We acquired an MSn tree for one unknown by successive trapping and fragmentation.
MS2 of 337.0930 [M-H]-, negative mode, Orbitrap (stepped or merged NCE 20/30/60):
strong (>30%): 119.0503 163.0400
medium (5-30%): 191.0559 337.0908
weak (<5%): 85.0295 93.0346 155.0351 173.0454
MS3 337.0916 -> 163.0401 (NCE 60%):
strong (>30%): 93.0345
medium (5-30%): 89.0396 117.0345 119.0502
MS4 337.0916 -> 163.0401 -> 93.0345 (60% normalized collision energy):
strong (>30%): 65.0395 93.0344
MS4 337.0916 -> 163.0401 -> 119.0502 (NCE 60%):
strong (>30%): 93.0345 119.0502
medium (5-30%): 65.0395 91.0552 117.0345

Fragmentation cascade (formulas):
C16H17O8- -(C7H10O5)-> C9H7O3- -(C3H2O2)-> C6H5O-
C16H17O8- -(C7H10O5)-> C9H7O3- -(CO2)-> C8H7O-
- what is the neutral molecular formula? C16H18O8
- Compound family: Organooxygen compounds / Alcohols and polyols
- Which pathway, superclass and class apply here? Shikimates and Phenylpropanoids / Phenylpropanoids (C6-C3)
- Annotation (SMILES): O=C(C=Cc1ccc(O)cc1)OC1CC(O)(C(=O)O)CC(O)C1O
- Common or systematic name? 3-p-coumaroylquinic acid
